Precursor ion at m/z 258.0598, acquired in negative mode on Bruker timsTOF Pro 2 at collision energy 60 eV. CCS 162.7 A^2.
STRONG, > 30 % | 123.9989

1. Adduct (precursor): [M-H]-
2. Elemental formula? C14H13NO2S
3. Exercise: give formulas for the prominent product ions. 123.9989 C6H4OS-
4. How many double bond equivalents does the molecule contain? 9
5. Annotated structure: NC(=O)c1ccc(CSc2ccc(O)cc2)cc1
6. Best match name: 4-{[(4-hydroxyphenyl)sulfanyl]methyl}benzamide
